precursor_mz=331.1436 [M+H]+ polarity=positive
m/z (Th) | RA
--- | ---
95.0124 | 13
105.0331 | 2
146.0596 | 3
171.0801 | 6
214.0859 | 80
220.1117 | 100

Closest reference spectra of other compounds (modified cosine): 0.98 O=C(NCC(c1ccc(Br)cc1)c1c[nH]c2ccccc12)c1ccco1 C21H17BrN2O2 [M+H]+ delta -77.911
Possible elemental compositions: C21H18N2O2 (-1.5 ppm), C16H18F4N2O (+2.4 ppm), C8H17F3N8O3 (-3.8 ppm); 30 CHNOPSFCl formulas within 5 ppm
Neutral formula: C21H18N2O2
Which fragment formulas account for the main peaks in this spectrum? 220.1117 C16H14N+, 214.0859 C13H12NO2+, 146.0596 C9H8NO+, 95.0124 C5H3O2+
Identify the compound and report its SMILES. c1ccoc1C(=O)NCC(c1ccccc1)c1c[nH]c2ccccc12
Which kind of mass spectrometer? Orbitrap ID-X
Energy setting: NCE 20
